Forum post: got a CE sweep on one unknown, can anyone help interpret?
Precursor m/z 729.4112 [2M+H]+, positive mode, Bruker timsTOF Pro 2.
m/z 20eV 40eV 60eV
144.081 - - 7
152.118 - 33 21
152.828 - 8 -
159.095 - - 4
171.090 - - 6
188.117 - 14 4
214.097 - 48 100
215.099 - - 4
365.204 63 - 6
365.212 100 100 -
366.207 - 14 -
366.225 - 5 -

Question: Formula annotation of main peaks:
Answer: 214.097 C12H12N3O+; 188.117 C11H14N3+; 152.118 C8H14N3+
Question: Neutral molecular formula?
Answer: C20H24N6O
Question: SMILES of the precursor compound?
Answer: c1(NC(=O)N2CCCCC2c2cn[nH]c2)cnn(-c2ccc(C)cc2C)c1
